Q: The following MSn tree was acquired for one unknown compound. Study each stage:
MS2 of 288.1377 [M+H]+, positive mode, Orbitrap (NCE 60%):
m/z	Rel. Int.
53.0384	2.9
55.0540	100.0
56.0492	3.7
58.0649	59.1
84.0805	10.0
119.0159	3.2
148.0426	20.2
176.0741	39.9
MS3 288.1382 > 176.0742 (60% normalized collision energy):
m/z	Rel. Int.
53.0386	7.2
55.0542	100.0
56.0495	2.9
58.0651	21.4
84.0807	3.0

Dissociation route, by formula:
C12H22N3O3S+ -(C5H8N2O)-> C7H14NO2S+
Question: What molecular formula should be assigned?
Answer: C12H21N3O3S
Question: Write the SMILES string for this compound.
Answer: CCCc1nc(CN(CC)C2CCS(=O)(=O)C2)no1
